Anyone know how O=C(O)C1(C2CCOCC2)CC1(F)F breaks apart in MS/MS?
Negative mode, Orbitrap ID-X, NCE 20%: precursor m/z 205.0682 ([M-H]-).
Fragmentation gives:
62.9883 5
91.0548 58
106.0419 14
111.0247 5
119.0498 8
121.0654 84
141.0717 36
205.0676 100
